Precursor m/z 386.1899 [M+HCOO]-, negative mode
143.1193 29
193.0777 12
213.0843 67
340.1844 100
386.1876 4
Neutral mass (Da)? 341.1915. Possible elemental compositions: C17H25F2N3O2 (+0.6 ppm), C11H27N5O7 (+1.9 ppm), C13H32N3O3PS (+4.4 ppm), C10H28N7O4P (-6.9 ppm), C13H21F2N9 (+8.5 ppm); 31 CHNOPSFCl formulas within 10 ppm. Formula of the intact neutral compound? C17H25F2N3O2. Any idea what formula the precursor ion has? C18H26F2N3O4-. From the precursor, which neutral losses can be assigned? CH2O2 (formic acid from the adduct) to 340.1844. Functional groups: amide; urea; benzene ring; aryl fluoride. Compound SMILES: CCC(NC(=O)NC(C)CC(=O)NC(C)C)c1cc(F)ccc1F. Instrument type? Bruker timsTOF Pro 2. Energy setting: 20 eV. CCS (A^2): 189.5.
